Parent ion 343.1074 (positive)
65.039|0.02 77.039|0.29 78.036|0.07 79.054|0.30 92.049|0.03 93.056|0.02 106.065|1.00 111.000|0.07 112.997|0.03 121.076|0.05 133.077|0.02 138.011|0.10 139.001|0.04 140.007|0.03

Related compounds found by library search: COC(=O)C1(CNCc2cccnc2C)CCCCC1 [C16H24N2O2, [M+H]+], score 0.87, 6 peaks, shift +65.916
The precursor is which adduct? [M+H]+
Which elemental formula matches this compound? C16H15ClN6O
Key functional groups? amide, benzene ring, pyridine, aryl chloride
Connectivity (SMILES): c1cnc(CNC(=O)Cn2nnc(-c3ccc(Cl)cc3)n2)c(C)c1
Assigned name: 2-[5-(4-chlorophenyl)-2H-1,2,3,4-tetrazol-2-yl]-N-[(3-methylpyridin-2-yl)methyl]acetamide
MS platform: Bruker timsTOF Pro 2
Energy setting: 60 eV
CCS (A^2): 184.7
